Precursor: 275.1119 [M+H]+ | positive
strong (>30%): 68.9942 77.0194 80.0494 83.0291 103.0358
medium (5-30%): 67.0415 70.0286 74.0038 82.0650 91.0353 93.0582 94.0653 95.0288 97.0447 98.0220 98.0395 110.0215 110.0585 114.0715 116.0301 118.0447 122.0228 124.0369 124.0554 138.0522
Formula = C11H13F3N4O
Smiles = C=CCn1cc(C(=O)N2CCCC2C(F)(F)F)nn1
Name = 1-(prop-2-en-1-yl)-4-[(2S)-2-(trifluoromethyl)pyrrolidine-1-carbonyl]-1H-1,2,3-triazole
Instrument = Bruker timsTOF Pro 2
Collision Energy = 60 eV
Ccs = 154.6
